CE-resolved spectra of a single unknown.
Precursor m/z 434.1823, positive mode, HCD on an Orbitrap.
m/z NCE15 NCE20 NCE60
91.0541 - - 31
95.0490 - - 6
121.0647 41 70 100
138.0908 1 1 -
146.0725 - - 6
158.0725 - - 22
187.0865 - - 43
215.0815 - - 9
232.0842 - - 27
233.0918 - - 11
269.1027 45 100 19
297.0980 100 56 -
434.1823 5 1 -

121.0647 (C8H9O+) becomes the base peak at high energy, while 297.0980 (C15H13N4O3+) holds that role at low energy.
{"adduct": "[M+H]+", "fragments": "297.0980 C15H13N4O3+; 269.1027 C14H13N4O2+; 121.0647 C8H9O+; 91.0541 C7H7+", "formula": "C23H23N5O4", "smiles": "CCOc1ccc(-c2cc3c(=O)n(CC(=O)NCc4cccc(OC)c4)ncn3n2)cc1"}
